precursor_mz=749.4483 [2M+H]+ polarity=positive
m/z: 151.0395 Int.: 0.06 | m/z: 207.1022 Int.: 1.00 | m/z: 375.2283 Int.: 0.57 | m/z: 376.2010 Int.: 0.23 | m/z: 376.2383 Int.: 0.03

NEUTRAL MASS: 374.2206
FORMULA: C21H30N2O4
FRAGMENTS: 375.2283 C21H31N2O4+; 207.1022 C12H15O3+; 151.0395 C8H7O3+
SMILES: COc1cc(C(=O)N2CCCN(C(=O)C3CC3)CC2)ccc1OCC(C)C
INSTRUMENT: Bruker timsTOF Pro 2
COLLISION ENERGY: 40 eV
CCS: 274.8
